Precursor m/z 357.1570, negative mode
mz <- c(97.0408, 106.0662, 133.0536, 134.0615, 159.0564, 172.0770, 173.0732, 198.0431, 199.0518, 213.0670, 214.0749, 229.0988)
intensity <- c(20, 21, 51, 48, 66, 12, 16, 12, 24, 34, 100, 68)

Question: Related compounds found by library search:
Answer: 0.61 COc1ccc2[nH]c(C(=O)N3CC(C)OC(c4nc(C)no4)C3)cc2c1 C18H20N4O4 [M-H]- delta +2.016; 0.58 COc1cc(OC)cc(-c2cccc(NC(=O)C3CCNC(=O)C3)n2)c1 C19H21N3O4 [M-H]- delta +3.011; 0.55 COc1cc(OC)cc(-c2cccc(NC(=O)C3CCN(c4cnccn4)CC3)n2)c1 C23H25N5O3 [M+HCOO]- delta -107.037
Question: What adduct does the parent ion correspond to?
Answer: [M-H]-
Question: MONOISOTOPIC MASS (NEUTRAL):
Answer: 358.1641
Question: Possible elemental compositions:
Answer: C18H22N4O4 (+0.5 ppm), C16H27N2O5P (-4.1 ppm), C13H28F2N4OS2 (-8.3 ppm); 66 CHNOPSFCl formulas within 10 ppm
Question: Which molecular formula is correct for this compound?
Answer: C18H22N4O4
Question: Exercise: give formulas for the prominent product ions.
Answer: 229.0988 C13H13N2O2-; 214.0749 C12H10N2O2-; 213.0670 C12H9N2O2-; 159.0564 C9H7N2O-; 134.0615 C8H8NO-
Question: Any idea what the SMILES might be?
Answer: CN(C(=O)c1cc(C2CC2)[nH]c(=O)c1)C1COCC1Oc1cnn(C)c1
Question: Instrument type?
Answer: Bruker timsTOF Pro 2
Question: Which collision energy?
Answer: 60 eV
Question: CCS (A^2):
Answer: 186.8
